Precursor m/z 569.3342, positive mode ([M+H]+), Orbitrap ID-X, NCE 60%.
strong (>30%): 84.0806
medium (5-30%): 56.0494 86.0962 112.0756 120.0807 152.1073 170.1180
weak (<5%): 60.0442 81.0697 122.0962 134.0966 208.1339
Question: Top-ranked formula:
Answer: C31H44N4O6
Question: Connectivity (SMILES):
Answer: CC(C)CC1NC(=O)C(Cc2ccccc2)NC(=O)C(CCCCCC(=O)C2CO2)NC(=O)C2CCCCN2C1=O
